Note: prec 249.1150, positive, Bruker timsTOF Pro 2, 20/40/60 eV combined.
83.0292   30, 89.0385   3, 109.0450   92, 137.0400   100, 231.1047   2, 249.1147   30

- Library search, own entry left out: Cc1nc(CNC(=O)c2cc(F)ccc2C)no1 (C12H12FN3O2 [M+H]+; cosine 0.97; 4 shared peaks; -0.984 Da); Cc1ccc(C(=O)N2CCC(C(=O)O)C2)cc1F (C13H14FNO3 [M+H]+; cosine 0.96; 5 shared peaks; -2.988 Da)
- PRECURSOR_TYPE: [M+H]+
- Formula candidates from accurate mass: C14H17ClN2 (-1.2 ppm), C12H13FN4O (+1.5 ppm), C15H12N4 (+6.2 ppm), C12H16N4S (-7.4 ppm); 14 CHNOPSFCl formulas within 10 ppm
- Suggest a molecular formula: C12H13FN4O
- Deduce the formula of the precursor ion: C12H14FN4O+
- Assigned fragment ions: 137.0400 C8H6FO+, 109.0450 C7H6F+, 89.0385 C7H5+
- Putative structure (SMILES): Fc1ccc(C)c(C(=O)Nc2nnc(C)n2C)c1
